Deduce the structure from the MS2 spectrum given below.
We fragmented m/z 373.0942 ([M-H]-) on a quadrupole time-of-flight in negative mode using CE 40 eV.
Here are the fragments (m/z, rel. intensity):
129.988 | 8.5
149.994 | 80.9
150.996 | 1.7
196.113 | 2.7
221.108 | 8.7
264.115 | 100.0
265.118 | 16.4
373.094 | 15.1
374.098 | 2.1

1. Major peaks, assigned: 221.108 C15H13N2-; 149.994 C3H2F2N3S-; 129.988 C3HFN3S-
2. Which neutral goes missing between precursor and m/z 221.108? C3H2F2N2OS
3. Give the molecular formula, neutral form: C18H16F2N4OS
4. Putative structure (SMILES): C1CCc2nc3ccc(C)cc3c(C(=O)Nc3nnc(C(F)F)s3)c2C1
